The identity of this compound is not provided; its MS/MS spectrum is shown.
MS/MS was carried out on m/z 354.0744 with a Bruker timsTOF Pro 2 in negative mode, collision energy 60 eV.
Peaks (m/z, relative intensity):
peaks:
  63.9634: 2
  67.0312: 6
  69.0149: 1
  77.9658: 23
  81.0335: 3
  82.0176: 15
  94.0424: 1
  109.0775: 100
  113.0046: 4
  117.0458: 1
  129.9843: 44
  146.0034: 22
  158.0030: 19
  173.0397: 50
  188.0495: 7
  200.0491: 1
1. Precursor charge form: [M-H]-
2. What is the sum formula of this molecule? C12H16F3N3O4S
3. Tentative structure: CC(C)n1cnc(S(=O)(=O)N2CC(C(=O)O)C(C(F)(F)F)C2)c1
